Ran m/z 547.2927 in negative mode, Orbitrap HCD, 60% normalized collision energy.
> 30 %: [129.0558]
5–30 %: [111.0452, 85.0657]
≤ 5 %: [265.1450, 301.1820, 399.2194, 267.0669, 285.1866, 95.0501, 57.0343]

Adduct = [M-H]-
Neutral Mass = 548.2985
Fragments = 129.0558 C6H9O3-, 111.0452 C6H7O2-, 85.0657 C5H9O-
Formula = C30H44O9
Class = Prenol lipids
Smiles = CC(CC(=O)CC(C)(O)C1CC(=O)C2(C)C3=C(C(=O)C(O)C12C)C1(C)CCC(O)C(C)(C)C1CC3O)C(=O)O
Name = 20-Hydroxylganoderic acid G
Reported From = Ganoderma lucidum
